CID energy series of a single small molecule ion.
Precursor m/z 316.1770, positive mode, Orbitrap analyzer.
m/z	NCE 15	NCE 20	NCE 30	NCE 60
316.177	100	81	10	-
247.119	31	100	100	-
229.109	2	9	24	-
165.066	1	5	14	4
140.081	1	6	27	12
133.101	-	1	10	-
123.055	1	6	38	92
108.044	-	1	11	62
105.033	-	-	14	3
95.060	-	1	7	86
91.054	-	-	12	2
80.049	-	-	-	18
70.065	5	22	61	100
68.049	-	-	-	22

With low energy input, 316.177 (C16H22N5O2+) is the prominent product ion; with high energy input, 70.065 (C4H8N+) is.
ADDUCT	[M+H]+
FORMULA	C16H21N5O2
SMILES	Cc1cnn(CC(=O)NCc2ccncc2OC2CCNC2)c1
NAME	2-(4-methyl-1H-pyrazol-1-yl)-N-({3-[(3S)-pyrrolidin-3-yloxy]pyridin-4-yl}methyl)acetamide
